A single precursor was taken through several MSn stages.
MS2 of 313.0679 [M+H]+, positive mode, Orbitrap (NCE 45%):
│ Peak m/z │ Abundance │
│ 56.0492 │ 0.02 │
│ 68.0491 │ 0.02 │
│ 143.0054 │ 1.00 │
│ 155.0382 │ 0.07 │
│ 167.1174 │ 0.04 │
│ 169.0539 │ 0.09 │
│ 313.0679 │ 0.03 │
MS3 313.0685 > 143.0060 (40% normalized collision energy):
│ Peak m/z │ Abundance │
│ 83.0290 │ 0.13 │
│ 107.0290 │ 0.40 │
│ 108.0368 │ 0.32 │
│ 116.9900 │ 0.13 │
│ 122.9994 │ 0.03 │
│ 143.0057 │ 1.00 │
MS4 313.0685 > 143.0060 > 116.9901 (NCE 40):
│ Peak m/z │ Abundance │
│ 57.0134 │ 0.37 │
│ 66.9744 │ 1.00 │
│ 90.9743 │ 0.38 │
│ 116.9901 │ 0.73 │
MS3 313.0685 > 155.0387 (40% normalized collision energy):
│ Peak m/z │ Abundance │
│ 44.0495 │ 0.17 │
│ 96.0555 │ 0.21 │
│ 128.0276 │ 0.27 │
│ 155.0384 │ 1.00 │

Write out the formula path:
C13H15ClFN4S+ -(C6H10N4S)-> C7H5ClF+ -(C2H2)-> C5H3ClF+
C13H15ClFN4S+ -(C8H8ClF)-> C5H7N4S+
FORMULA	C13H14ClFN4S
SMILES	Fc1cccc(Cl)c1CN1CCN(c2cnsn2)CC1
